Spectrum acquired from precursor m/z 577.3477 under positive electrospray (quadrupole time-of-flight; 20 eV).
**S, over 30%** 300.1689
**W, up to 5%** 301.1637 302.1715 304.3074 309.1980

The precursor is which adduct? [2M+Na]+
What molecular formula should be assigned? C15H23N3O2
